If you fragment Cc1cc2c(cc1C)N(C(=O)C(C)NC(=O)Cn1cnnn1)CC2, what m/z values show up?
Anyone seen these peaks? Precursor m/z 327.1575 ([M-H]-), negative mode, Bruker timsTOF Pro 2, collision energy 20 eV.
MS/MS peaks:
m/z 152.0468 (999), m/z 146.0980 (265) "C10H12N-", m/z 144.0822 (54) "C10H10N-", m/z 327.1575 (51) "C16H19N6O2-", m/z 124.0517 (36)
CCS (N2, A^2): 183.9
